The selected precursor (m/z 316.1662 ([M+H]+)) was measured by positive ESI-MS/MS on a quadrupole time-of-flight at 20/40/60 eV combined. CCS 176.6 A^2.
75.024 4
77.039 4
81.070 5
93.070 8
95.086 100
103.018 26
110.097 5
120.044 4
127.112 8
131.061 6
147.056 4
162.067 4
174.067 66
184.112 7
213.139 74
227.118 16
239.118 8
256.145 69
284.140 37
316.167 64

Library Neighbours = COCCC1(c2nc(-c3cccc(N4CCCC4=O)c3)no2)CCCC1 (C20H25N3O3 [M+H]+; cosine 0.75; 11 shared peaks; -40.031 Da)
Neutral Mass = 315.1583
Candidate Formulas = C12H24F3N3OS (-0.9 ppm), C9H23ClFN7O2 (+1.1 ppm), C17H21N3O3 (+2.0 ppm), C10H26N3O6P (+9.5 ppm); 34 CHNOPSFCl formulas within 10 ppm
Formula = C17H21N3O3
Rdbe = 9
Smiles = COCCC1(c2nc(-c3ccc(C(N)=O)cc3)no2)CCCC1
